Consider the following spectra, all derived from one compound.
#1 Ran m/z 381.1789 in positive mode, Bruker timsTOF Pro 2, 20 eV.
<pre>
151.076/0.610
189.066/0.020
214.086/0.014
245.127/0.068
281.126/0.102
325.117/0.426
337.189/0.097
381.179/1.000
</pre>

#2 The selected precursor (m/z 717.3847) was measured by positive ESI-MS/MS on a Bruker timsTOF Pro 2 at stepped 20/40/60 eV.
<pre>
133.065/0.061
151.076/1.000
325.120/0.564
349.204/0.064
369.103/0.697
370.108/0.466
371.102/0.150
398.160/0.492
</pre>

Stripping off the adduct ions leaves 358.1897 from 381.1789 as [M+Na]+; 358.1887 from 717.3847 as [2M+H]+.
Question: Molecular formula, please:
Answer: C20H26N2O4
Question: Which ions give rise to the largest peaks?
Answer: from the [M+Na]+ precursor, 337.189 C19H26N2NaO2+; 325.117 C16H18N2NaO4+; 281.126 C15H18N2NaO2+; 245.127 C12H18N2NaO2+; 151.076 C9H11O2+
Question: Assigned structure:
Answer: COc1ccc(COC(=O)c2cc(C3CC3)n(C(C)(C)C)n2)cc1OC
Question: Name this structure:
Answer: (3,4-dimethoxyphenyl)methyl 1-tert-butyl-5-cyclopropyl-1H-pyrazole-3-carboxylate
